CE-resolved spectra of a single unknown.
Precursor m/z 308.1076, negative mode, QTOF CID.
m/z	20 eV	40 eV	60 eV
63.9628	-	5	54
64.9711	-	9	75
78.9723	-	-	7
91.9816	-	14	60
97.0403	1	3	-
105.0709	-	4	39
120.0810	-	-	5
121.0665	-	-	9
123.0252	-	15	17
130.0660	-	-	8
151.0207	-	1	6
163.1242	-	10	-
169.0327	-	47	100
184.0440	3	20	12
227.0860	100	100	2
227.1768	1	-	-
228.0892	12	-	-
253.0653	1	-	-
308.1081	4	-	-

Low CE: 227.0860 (C10H15N2O2S-) most intense. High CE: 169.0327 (C8H9O2S-) most intense.
1. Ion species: [M-H]-
2. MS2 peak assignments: 227.0860 C10H15N2O2S-; 184.0440 C8H10NO2S-; 169.0327 C8H9O2S-; 105.0709 C8H9-; 91.9816 CH2NO2S-; 64.9711 HO2S-; 63.9628 O2S-
3. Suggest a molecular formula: C14H19N3O3S
4. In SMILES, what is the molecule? C#CCNC(=O)NCCNS(=O)(=O)c1cc(C)ccc1C
5. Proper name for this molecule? 1-[2-(2,5-dimethylbenzenesulfonamido)ethyl]-3-(prop-2-yn-1-yl)urea
